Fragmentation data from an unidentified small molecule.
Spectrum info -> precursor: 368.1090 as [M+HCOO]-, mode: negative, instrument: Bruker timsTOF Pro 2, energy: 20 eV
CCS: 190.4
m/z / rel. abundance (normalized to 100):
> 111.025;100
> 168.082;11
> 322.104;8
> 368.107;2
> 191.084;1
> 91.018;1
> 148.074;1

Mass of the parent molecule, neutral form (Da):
323.1104
Formula, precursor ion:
C16H19FN3O4S-
For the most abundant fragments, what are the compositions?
322.104 C15H17FN3O2S-, 111.025 C6H4FO-
What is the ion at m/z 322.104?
C15H17FN3O2S-
What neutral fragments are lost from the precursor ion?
CH2O2 (formic acid from the adduct) to 322.104
Write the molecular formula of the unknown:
C15H18FN3O2S
Ring/double-bond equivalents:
8
Structural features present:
urea; benzene ring; thiazole; aryl fluoride
Structure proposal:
s1c(CNC(=O)NCC(C)Oc2ccccc2F)cnc1C
